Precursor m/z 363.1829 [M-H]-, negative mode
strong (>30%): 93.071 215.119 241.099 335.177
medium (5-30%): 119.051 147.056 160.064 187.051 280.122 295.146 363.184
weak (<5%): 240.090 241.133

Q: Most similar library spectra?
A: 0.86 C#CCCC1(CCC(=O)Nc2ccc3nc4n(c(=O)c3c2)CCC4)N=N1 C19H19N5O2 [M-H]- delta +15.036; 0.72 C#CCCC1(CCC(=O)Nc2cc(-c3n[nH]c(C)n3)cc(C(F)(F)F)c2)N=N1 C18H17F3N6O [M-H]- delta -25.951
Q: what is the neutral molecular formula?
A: C21H24N4O2
Q: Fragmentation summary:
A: 335.177 C21H23N2O2-; 295.146 C18H19N2O2-; 241.099 C14H13N2O2-; 215.119 C13H15N2O-; 160.064 C9H8N2O-; 147.056 C8H7N2O-; 119.051 C8H7O-; 93.071 C7H9-
Q: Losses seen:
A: N2 (nitrogen) to 335.177
Q: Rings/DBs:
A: 12
Q: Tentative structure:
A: C#CCCC1(CCC(=O)Nc2ccc3c(c2)CCC(=O)N3CC2CC2)N=N1
Q: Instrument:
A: Bruker timsTOF Pro 2
Q: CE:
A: 20 eV
Q: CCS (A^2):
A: 196.2
